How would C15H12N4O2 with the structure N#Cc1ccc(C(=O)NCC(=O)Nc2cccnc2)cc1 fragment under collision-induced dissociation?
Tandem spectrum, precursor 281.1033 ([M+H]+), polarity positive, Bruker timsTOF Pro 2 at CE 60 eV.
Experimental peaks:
{"masses": [75.023, 78.034, 79.042, 95.061, 102.034, 107.061, 121.040], "heights": [9, 10, 7, 33, 100, 15, 6]}
